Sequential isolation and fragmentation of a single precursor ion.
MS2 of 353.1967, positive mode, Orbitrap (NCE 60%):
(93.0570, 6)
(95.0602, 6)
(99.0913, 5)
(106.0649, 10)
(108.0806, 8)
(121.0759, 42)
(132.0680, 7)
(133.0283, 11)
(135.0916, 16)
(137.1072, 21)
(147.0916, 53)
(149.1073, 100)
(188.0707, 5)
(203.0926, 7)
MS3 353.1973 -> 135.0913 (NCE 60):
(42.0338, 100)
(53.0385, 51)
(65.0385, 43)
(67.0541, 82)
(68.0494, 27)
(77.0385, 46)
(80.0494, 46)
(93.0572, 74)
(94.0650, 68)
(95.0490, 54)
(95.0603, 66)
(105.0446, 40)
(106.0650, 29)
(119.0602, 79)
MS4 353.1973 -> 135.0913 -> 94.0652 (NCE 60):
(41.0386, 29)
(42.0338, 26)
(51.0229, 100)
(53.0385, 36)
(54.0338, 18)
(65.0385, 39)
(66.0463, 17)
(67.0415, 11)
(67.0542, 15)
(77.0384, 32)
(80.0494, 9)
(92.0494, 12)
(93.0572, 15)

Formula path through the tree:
C20H25N4O2+ -(C12H14N2O2)-> C8H11N2+ -(C2H3N)-> C6H8N+
Q: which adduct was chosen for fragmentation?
[M+H]+
Candidate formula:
C20H24N4O2
In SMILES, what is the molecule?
Cn1nc2c(c1CNC(=O)c1cccc(C(=O)NC3CC3)c1)CCCC2
